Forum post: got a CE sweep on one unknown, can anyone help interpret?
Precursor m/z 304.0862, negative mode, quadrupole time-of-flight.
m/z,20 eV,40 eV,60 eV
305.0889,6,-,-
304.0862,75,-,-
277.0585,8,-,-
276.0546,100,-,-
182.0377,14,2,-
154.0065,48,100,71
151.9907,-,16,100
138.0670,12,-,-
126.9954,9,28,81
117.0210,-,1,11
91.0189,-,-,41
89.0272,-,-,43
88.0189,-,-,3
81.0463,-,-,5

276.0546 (C13H11ClN3O2-) dominates at low energy and 151.9907 (C7H3ClNO-) at high energy.
{"adduct": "[M-H]-", "fragments": "276.0546 C13H11ClN3O2-, 182.0377 C9H9ClNO-, 154.0065 C7H5ClNO-, 151.9907 C7H3ClNO-, 138.0670 C6H8N3O-, 126.9954 C6H4ClO-, 91.0189 C6H3O-", "formula": "C15H16ClN3O2", "smiles": "Cc1cnn(CC(=O)NC2CCOc3c(Cl)cccc32)c1", "name": "N-(8-chloro-3,4-dihydro-2H-1-benzopyran-4-yl)-2-(4-methyl-1H-pyrazol-1-yl)acetamide"}
